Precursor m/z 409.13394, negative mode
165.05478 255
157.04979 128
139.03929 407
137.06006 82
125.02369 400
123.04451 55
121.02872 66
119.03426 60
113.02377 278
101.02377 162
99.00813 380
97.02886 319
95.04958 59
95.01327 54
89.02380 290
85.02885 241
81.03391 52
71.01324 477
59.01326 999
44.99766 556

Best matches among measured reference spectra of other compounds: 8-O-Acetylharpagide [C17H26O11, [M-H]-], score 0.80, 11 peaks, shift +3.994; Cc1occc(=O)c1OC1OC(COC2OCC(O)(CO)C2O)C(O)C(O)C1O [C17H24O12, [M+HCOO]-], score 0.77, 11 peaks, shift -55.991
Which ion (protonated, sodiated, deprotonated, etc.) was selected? [M+HCOO]-
State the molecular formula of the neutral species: C15H24O10
Formula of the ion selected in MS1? C16H25O12-
Ontology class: Terpene glycosides
Biosynthetic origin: Terpenoids > Monoterpenoids
Which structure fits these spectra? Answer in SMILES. CC1(O)CC(O)C2(O)C=COC(OC3OC(CO)C(O)C(O)C3O)C12
Assigned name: Harpagide
In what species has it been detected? Scrophularia ningpoensis, Harpagophytum procumbens, Ajuga reptans and others
MS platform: Orbitrap ID-X
Which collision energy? NCE 60%
